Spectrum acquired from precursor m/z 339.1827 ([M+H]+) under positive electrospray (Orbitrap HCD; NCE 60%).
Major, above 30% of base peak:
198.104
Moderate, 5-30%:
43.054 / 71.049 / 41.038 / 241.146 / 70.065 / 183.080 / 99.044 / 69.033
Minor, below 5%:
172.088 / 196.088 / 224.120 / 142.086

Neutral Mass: 338.1754
Precursor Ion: C16H24FN4O3+
Fragments: 241.146 C11H18FN4O+; 198.104 C9H13FN3O+; 99.044 C5H7O2+; 71.049 C4H7O+; 70.065 C4H8N+; 69.033 C4H5O+; 43.054 C3H7+; 41.038 C3H5+
Formula: C16H23FN4O3
Rdbe: 7
Groups: amide; piperazine; pyrimidine; aryl fluoride
Smiles: CC(C)c1nc(N2CCN(C(=O)C3CCOC3)CC2)[nH]c(=O)c1F
